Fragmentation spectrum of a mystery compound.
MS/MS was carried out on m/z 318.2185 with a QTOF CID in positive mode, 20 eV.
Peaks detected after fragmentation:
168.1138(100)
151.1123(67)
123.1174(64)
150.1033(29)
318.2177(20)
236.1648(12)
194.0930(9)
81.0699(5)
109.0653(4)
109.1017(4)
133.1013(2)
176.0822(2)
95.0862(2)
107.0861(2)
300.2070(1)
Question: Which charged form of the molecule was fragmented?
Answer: [M+H]+
Question: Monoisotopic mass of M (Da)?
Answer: 317.2103
Question: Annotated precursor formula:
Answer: C18H28N3O2+
Question: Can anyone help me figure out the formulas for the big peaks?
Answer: 236.1648 C14H22NO2+, 168.1138 C8H14N3O+, 151.1123 C10H15O+, 150.1033 C8H12N3+, 123.1174 C9H15+
Question: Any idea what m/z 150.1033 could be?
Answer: C8H12N3+
Question: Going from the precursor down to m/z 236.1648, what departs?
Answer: C4H6N2
Question: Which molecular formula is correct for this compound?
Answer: C18H27N3O2
Question: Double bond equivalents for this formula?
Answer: 7
Question: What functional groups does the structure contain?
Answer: amide; pyrazole
Question: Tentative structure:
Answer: CC(C)=CC1C(C(=O)NC2CCOC2c2cnn(C)c2)C1(C)C
